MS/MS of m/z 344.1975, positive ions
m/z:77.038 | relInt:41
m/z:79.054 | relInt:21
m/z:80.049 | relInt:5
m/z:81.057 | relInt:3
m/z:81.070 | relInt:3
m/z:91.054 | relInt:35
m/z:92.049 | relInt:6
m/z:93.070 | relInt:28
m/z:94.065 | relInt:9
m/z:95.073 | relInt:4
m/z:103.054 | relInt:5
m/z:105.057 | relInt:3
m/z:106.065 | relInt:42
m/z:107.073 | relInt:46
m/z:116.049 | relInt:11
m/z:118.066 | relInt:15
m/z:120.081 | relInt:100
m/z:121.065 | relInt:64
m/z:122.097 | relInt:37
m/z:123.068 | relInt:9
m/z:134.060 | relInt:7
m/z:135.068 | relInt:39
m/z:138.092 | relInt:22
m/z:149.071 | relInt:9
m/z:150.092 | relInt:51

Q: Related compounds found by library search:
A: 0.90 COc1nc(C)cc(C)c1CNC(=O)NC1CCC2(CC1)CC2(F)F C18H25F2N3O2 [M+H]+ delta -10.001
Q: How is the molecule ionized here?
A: [M+H]+
Q: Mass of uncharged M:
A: 343.1896
Q: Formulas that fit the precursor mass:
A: C19H25N3O3 (+1.8 ppm), C11H30ClN7OS (-5.5 ppm), C15H31ClFNO4 (-6.8 ppm); 40 CHNOPSFCl formulas within 10 ppm
Q: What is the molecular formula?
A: C19H25N3O3
Q: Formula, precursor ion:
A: C19H26N3O3+
Q: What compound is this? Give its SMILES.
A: COc1ccc(CN(C)C(=O)NCc2c(C)cc(C)nc2OC)cc1
Q: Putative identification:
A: 1-[(2-methoxy-4,6-dimethylpyridin-3-yl)methyl]-3-[(4-methoxyphenyl)methyl]-3-methylurea
Q: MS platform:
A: Bruker timsTOF Pro 2
Q: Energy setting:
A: 60 eV
Q: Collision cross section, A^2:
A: 180.0
